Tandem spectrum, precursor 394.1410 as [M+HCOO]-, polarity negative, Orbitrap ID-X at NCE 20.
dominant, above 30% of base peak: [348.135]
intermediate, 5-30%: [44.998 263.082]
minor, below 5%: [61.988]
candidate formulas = C20H19N3O3 (+0.4 ppm), C10H17F2N9O3 (+1.6 ppm), C19H24ClNO3 (-4.8 ppm); 31 CHNOPSFCl formulas within 5 ppm
formula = C20H19N3O3
fragments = 348.135 C20H18N3O3-, 263.082 C16H11N2O2-, 44.998 CHO2-
smiles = CNC(=O)C1Cc2c([nH]c3ccccc23)C(c2ccc3c(c2)OCO3)N1
